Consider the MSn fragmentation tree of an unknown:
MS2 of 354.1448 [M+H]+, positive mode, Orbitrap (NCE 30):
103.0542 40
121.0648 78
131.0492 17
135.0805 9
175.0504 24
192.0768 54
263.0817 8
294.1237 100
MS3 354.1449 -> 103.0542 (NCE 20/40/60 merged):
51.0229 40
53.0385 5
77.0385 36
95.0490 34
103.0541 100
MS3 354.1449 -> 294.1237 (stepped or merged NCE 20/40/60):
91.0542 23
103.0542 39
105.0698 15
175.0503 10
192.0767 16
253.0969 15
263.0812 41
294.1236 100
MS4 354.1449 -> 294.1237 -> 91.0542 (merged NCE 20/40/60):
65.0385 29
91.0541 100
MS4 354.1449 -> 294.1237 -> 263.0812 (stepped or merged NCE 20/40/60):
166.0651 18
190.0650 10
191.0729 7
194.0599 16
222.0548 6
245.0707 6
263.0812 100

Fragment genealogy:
C19H20N3O4+ -(C11H13N3O4)-> C8H7+
C19H20N3O4+ -(C2H4O2)-> C17H16N3O2+ -(C10H9N3O2)-> C7H7+
C19H20N3O4+ -(C2H4O2)-> C17H16N3O2+ -(CH5N)-> C16H11N2O2+
{"formula": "C19H19N3O4", "smiles": "COC(=O)C(Cc1ccccc1)NC(=O)c1cc(C)nc2onc(C)c12"}
